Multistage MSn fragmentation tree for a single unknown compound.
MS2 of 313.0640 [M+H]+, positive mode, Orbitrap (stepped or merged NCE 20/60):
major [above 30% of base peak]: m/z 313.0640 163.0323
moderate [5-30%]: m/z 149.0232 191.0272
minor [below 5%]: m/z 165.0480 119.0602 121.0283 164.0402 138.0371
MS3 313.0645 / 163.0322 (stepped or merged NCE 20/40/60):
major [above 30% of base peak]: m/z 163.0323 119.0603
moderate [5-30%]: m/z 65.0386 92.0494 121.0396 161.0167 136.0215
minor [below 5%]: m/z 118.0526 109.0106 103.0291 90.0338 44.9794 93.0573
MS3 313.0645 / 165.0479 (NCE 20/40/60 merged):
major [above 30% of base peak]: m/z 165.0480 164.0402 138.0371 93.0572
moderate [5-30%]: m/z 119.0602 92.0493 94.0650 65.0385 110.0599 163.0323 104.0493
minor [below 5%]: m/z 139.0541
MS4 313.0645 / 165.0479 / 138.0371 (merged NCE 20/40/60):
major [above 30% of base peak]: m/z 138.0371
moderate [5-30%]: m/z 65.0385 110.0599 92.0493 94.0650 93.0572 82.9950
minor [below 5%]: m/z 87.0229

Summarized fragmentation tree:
C16H13N2O3S+, minus C8H6O3 gives C8H7N2S+
C16H13N2O3S+, minus C8H4O3 gives C8H9N2S+, minus CHN gives C7H8NS+
Formula	C16H12N2O3S
Smiles	n1c(C)ccc2c(N)c(C(=O)c3ccc4c(c3)OCO4)sc12
Name	(3-amino-6-methylthieno[2,3-b]pyridin-2-yl)(1,3-benzodioxol-5-yl)methanone
